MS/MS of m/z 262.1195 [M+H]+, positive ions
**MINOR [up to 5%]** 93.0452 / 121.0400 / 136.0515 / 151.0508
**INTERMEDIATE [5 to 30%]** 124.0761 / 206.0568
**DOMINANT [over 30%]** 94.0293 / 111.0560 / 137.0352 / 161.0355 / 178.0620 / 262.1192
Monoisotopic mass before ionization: 261.1113
Assigned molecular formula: C13H15N3O3
What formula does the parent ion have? C13H16N3O3+
For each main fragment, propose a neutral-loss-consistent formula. 206.0568 C9H8N3O3+; 178.0620 C8H8N3O2+; 137.0352 C6H5N2O2+; 124.0761 C7H10NO+; 121.0400 C6H5N2O+; 111.0560 C5H7N2O+; 94.0293 C5H4NO+; 93.0452 C5H5N2+
SMILES: CCC(C)c1cc(C(=O)Nc2ncccc2O)on1
Instrument: Bruker timsTOF Pro 2
Collision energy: stepped 20/40/60 eV
CCS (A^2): 165.5
